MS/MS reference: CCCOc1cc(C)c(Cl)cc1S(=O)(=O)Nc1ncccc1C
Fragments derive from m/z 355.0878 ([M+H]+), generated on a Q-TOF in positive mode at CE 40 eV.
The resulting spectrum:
92.050(0.098) = C6H6N+;107.061(0.114) = C6H7N2+;108.069(0.653) = C6H8N2+;109.076(1.000) = C6H9N2+;142.018(0.083) = C7H7ClO+;144.988(0.138) = C6H6ClS+;157.005(0.089);160.983(0.478) = C6H6ClOS+;171.023(0.096);172.983(0.216) = C7H6ClOS+;184.982(0.084) = C8H6ClOS+;188.978(0.605) = C7H6ClO2S+;212.094(0.090)
CCS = 179.8
